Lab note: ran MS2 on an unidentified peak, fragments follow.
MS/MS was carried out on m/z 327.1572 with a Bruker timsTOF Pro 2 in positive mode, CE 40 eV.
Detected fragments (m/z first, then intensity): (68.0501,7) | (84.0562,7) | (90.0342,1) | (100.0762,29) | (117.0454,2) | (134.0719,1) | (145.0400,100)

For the [M+H]+ case the neutral comes to 327.1572 - 1.0073 = 326.1499 Da.
10 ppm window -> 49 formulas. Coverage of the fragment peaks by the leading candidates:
C16H18N6O2 +2.5 ppm, 100%
C11H19ClN10 +5.1 ppm, 100%
C11H16F2N10 -8.7 ppm, 100%
Fragments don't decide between C16H18N6O2 and C11H19ClN10 here. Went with C16H18N6O2 (+2.5 ppm, RDBE 11).
Consistent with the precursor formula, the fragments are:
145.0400 C8H5N2O+, loss of C8H14N4O
100.0762 C5H10NO+, loss of C11H9N5O
84.0562 C3H6N3+, loss of C13H13N3O2
68.0501 C4H6N+, loss of C12H13N5O2
Which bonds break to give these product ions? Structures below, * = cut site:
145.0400 *C(=O)c1n[nH]c2ccccc12
100.0762 *C1CC(OC)CN1*
84.0562 *c1nncn1C
Result: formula C16H18N6O2, SMILES COC1CC(c2nncn2C)N(C(=O)c2n[nH]c3ccccc23)C1
